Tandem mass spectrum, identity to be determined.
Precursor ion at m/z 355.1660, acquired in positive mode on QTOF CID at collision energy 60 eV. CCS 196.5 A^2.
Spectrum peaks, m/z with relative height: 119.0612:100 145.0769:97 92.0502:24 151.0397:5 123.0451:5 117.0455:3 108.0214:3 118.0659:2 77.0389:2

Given [M+H]+, one obtains M = 355.1660 - 1.0073 = 354.1587 Da.
Of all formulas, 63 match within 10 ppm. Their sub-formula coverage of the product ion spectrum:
C17H23FN2O5 -1.1 ppm, 100%
C20H22N2O4 +2.2 ppm, 100%
C15H23ClN6O2 +4.6 ppm, 100%
Result: C20H22N2O4 (+2.2 ppm, RDBE 11). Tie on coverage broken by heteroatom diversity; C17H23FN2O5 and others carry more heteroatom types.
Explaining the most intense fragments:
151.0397 C8H7O3+, loss of C12H16N2O
145.0769 C9H9N2+, loss of C11H14O4
123.0451 C7H7O2+, loss of C13H16N2O2
119.0612 C7H7N2+, loss of C13H16O4
117.0455 C7H5N2+, loss of C13H18O4
Assign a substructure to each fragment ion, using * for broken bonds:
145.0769 *Cc1cn2cc(C)ccc2n1
123.0451 *Oc1ccc(*)cc1OC
119.0612 *c1ccc2nc(*)cn2c1
117.0455 *c1ccc2nc(*)cn2c1
Final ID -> COc1cc(C(=O)OCc2cn3cc(C)ccc3n2)ccc1OC(C)C | C20H22N2O4
